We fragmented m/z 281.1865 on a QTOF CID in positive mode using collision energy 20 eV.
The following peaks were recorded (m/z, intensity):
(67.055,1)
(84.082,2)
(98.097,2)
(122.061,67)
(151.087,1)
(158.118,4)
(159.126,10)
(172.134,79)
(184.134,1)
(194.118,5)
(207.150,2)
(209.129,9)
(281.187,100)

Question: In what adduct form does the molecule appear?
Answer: [M+H]+
Question: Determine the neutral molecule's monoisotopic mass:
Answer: 280.1787
Question: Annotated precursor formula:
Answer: C15H25N2O3+
Question: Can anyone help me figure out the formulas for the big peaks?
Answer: 209.129 C11H17N2O2+; 194.118 C11H16NO2+; 172.134 C9H18NO2+; 159.126 C8H17NO2+; 122.061 C7H8NO+
Question: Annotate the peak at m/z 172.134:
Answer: C9H18NO2+
Question: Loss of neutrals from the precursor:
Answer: C4H9NO (morpholine) to 194.118
Question: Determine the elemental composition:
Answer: C15H24N2O3
Question: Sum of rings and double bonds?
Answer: 5
Question: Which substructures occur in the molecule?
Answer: methoxy, tertiary amine, morpholine
Question: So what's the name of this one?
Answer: 4-[(5-cyclopropyl-1,3-oxazol-2-yl)methyl]-6-(methoxymethyl)-2,2-dimethylmorpholine
Question: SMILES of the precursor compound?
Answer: COCC1CN(Cc2ncc(C3CC3)o2)CC(C)(C)O1
